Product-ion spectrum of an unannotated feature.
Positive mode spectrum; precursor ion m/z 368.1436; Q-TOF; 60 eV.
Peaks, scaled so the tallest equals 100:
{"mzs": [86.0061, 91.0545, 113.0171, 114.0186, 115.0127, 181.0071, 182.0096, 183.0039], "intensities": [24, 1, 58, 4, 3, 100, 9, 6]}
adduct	[M+H]+
formula	C20H21N3O2S
smiles	O=C(c1cnc2n(c1=O)CCS2)N1CC(c2ccccc2)C2CCCC21
name	6-{3-phenyl-octahydrocyclopenta[b]pyrrole-1-carbonyl}-2H,3H,5H-[1,3]thiazolo[3,2-a]pyrimidin-5-one
